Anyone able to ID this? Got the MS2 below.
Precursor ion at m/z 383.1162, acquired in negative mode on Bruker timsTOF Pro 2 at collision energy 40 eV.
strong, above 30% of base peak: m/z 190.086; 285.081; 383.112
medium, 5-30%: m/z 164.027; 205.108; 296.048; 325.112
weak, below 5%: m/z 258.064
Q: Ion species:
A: [M-H]-
Q: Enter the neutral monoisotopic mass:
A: 384.1241
Q: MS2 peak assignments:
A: 190.086 C11H12NO2-; 164.027 C9H7ClN-
Q: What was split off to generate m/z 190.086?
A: C10H8ClNO
Q: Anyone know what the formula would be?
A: C21H21ClN2O3
Q: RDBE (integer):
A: 12
Q: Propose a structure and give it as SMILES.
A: O=C(Nc1cccc(C(=O)N2CCc3cc(Cl)ccc3C2)c1)C1CCCO1
